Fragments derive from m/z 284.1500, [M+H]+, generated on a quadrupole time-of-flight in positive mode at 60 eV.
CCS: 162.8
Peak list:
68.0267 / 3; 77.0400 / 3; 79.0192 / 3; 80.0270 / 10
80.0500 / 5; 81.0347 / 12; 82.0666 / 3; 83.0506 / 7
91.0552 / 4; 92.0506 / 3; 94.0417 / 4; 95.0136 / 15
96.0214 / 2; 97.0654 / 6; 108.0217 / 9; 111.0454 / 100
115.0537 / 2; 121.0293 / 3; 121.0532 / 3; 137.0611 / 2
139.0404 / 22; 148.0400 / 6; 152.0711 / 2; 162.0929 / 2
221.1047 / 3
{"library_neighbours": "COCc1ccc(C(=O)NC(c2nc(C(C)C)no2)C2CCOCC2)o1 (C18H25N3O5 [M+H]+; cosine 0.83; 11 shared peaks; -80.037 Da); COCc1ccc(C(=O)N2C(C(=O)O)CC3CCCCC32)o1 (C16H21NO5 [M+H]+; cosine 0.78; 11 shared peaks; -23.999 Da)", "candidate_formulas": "C15H17N5O (-2.1 ppm), C14H21NO5 (+2.7 ppm), C9H22ClN5O3 (+5.7 ppm); 15 CHNOPSFCl formulas within 10 ppm", "formula": "C14H21NO5", "fragments": "139.0404 C7H7O3+; 111.0454 C6H7O2+; 95.0136 C5H3O2+; 81.0347 C5H5O+; 80.0270 C5H4O+", "smiles": "COCc1ccc(C(=O)N2CC(OC)CC2COC)o1"}
